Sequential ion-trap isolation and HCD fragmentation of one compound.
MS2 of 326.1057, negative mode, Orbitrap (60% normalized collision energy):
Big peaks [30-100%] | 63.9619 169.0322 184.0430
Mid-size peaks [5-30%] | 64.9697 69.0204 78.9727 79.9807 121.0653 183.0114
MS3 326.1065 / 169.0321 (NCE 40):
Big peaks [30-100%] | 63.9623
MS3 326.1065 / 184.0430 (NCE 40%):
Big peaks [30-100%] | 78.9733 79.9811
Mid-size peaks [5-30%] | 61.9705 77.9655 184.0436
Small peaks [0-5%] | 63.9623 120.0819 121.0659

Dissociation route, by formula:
C15H20NO5S-, minus C7H11NO3 gives C8H9O2S-
C15H20NO5S-, minus C7H10O3 gives C8H10NO2S-
- Give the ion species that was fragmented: [M-H]-
- Formula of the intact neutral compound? C15H21NO5S
- Putative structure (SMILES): CCc1ccccc1S(=O)(=O)NC(CC1CCOC1)C(=O)O
